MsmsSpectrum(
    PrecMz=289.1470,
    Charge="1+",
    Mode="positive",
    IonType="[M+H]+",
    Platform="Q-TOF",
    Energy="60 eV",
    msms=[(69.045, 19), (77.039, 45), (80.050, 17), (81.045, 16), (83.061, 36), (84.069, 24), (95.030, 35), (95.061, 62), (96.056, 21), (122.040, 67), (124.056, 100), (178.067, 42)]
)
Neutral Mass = 288.1386
Precursor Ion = C15H18FN4O+
Fragments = 178.067 C10H9FNO+, 124.056 C7H7FN+, 122.040 C7H5FN+, 95.061 C5H7N2+, 77.039 C6H5+
Diagnostic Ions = 77.039 = phenyl
Formula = C15H17FN4O
Rdbe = 9
Groups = lactam, aniline nitrogen, benzene ring, pyrazole, aryl fluoride
Smiles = CCn1cc(NC2CCN(c3ccccc3F)C2=O)cn1
